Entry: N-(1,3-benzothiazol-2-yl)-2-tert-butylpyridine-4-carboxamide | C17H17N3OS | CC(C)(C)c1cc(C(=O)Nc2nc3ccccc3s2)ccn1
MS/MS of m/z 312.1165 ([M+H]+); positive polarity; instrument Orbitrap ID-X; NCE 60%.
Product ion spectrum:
# strong (>30%)
121.0883 [C8H11N+],135.1039 [C9H13N+],136.1119 [C9H14N+],268.0905 [C15H14N3S+],269.0982,282.0699 [C15H12N3OS+],284.1218 [C16H18N3S+],296.0852 [C16H14N3OS+],297.0933 [C16H15N3OS+]
# medium (5-30%)
106.0649,120.0806 [C8H10N+],269.0618
